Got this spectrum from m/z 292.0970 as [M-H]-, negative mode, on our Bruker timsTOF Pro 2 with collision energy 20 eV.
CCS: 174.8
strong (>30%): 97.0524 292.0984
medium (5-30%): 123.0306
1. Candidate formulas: C13H16ClN5O (-0.2 ppm), C6H15F4N7S (-1.0 ppm), C10H17ClFN5O2 (-4.1 ppm), C19H13F2N (+9.1 ppm); 33 CHNOPSFCl formulas within 10 ppm
2. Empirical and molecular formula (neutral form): C13H16ClN5O
3. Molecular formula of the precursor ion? C13H15ClN5O-
4. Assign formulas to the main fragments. 123.0306 C4H3N4O-; 97.0524 C3H5N4-
5. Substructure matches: amide, tertiary amine, benzene ring, aryl chloride
6. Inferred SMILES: CN(C)C(C(=O)NCc1nnc[nH]1)c1ccc(Cl)cc1
7. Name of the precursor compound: 2-(4-chlorophenyl)-2-(dimethylamino)-N-[(4H-1,2,4-triazol-3-yl)methyl]acetamide
